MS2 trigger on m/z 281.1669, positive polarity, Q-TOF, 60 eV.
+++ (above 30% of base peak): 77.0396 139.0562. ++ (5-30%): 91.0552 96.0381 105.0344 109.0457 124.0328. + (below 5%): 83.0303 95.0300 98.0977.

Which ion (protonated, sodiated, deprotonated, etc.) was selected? [M+H]+
Elemental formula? C15H21FN2O2
Annotated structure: COc1ccc(CC(=O)N2CC(C)NC(C)C2)cc1F
